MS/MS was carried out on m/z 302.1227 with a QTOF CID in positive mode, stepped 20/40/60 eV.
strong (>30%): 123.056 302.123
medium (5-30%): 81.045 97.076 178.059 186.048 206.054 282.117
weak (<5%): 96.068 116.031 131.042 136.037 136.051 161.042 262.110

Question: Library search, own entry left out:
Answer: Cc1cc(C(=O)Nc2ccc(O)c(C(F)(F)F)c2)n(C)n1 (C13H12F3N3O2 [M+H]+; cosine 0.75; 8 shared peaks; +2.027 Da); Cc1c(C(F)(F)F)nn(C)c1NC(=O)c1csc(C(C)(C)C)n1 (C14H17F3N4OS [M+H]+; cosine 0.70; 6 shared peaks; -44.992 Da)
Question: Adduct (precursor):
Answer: [M+H]+
Question: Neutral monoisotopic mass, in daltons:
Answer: 301.1150
Question: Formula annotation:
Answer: C12H14F3N5O
Question: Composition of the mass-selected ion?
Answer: C12H15F3N5O+
Question: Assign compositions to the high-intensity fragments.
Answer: 186.048 C7H6F2N3O+, 123.056 C6H7N2O+, 97.076 C5H9N2+
Question: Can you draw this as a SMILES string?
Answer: Cc1cc(C(=O)Nc2c(C)c(C(F)(F)F)nn2C)n(C)n1
